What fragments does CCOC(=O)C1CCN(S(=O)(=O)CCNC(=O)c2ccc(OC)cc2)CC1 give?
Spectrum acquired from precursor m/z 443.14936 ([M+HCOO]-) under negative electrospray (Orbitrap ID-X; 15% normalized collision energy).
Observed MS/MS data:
Dominant (above 30% of base peak) at m/z 44.99764 [CHO2-], 397.14291 [C18H25N2O6S-].
Intermediate (5-30%) at m/z 150.05524, 220.06395 [C8H14NO4S-].
